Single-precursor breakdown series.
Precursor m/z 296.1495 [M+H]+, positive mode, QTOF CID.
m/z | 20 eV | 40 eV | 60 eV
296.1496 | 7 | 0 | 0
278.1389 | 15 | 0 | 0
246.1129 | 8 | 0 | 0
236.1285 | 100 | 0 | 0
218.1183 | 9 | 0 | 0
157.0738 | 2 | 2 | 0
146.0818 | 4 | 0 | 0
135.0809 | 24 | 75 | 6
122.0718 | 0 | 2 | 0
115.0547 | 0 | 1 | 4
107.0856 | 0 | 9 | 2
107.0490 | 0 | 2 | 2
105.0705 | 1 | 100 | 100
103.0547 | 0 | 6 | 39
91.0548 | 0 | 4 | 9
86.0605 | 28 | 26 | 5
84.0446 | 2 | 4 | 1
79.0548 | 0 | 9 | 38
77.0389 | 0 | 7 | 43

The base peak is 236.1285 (C13H18NO3+) when the collision energy is low and 105.0705 (C8H9+) when it is high.
Annotated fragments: 278.1389 C15H20NO4+, 236.1285 C13H18NO3+, 135.0809 C9H11O+, 105.0705 C8H9+, 103.0547 C8H7+, 86.0605 C4H8NO+, 79.0548 C6H7+, 77.0389 C6H5+
What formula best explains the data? C15H21NO5
SMILES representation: c1(C)ccc(C)cc1OCC(=O)NCC(C)(O)C(=O)OC
